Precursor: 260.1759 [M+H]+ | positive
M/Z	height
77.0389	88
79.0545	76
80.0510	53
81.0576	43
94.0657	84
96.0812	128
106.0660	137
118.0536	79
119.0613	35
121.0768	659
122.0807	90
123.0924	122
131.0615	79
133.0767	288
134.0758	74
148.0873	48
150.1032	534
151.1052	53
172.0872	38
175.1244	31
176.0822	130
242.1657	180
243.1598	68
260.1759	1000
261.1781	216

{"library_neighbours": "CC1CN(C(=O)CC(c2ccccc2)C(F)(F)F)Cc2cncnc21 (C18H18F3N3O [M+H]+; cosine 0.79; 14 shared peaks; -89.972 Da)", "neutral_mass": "259.1685", "candidate_formulas": "C15H21N3O (+0.6 ppm), C12H22FN3O2 (-3.8 ppm), C8H18FN9 (+6.6 ppm); 6 CHNOPSFCl formulas within 10 ppm", "formula": "C15H21N3O", "neutral_losses": "H2O (water) to 242.1657", "groups": "amide, pyrimidine", "smiles": "CC1CN(C(=O)CCCC2CC2)Cc2cncnc21", "instrument": "Bruker timsTOF Pro 2", "collision_energy": "20/40/60 eV combined", "ccs": "171.3"}
